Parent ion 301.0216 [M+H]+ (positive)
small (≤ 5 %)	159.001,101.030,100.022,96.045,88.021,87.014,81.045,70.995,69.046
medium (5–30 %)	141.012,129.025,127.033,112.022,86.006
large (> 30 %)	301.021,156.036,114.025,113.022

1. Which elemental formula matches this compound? C12H10ClFN2O2S
2. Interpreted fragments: 156.036 C6H8N2OS+; 141.012 C5H5N2OS+; 127.033 C5H7N2S+; 114.025 C4H6N2S+; 86.006 C3H4NS+
3. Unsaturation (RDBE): 8
4. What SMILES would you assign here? Cc1ncsc1NC(=O)COc1ccc(F)c(Cl)c1
5. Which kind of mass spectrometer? Bruker timsTOF Pro 2
6. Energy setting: stepped 20/40/60 eV
7. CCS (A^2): 170.1
